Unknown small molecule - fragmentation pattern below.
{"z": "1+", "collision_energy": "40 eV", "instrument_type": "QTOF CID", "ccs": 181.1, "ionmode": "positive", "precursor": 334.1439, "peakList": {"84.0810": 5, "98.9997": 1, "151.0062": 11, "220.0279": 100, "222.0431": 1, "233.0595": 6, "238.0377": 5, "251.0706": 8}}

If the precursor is [M+H]+, then M = 334.1439 - 1.0073 = 333.1366 Da.
Mass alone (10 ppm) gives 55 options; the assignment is C16H20ClN5O, error +3.0 ppm, RDBE 9.
Explaining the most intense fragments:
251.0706 C11H12ClN4O+, loss of C5H9N
233.0595 C11H10ClN4+, loss of C5H11NO
220.0279 C10H7ClN3O+, loss of C6H14N2
84.0810 C5H10N+, loss of C11H11ClN4O; tetrahydropyridinium (piperidine type)
These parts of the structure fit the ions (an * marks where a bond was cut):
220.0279 *C(=O)c1nc(C)n(-c2ccc(Cl)cc2)n1
Conclusion: 1-[1-(4-chlorophenyl)-5-methyl-1H-1,2,4-triazole-3-carbonyl]-N-methylpiperidin-4-amine, C16H20ClN5O, CNC1CCN(C(=O)c2nc(C)n(-c3ccc(Cl)cc3)n2)CC1.
